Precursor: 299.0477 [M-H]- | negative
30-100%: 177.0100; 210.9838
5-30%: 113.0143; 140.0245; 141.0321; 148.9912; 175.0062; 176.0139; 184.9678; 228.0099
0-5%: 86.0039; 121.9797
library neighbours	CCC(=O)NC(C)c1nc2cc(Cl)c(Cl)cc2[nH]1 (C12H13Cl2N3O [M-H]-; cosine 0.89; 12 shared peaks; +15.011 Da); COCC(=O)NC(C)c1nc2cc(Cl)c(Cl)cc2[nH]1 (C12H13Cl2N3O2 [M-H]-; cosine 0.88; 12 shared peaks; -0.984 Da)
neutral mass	300.0545
candidate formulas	C12H14Cl2N4O (+1.7 ppm), C11H13F4O3P (+3.8 ppm), C13H14FO5P (-4.4 ppm), C10H15F2O6P (-8.2 ppm); 66 CHNOPSFCl formulas within 10 ppm
formula	C12H14Cl2N4O
precursor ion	C12H13Cl2N4O-
fragments	228.0099 C9H8Cl2N3-, 210.9838 C9H5Cl2N2-, 184.9678 C7H3Cl2N2-, 175.0062 C9H4ClN2-, 148.9912 C7H2ClN2-, 113.0143 C7HN2-
smiles	CCNC(=O)NC(C)c1nc2cc(Cl)c(Cl)cc2[nH]1
name	1-[1-(5,6-dichloro-1H-1,3-benzodiazol-2-yl)ethyl]-3-ethylurea
instrument	Bruker timsTOF Pro 2
collision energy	60 eV
ccs	166.8
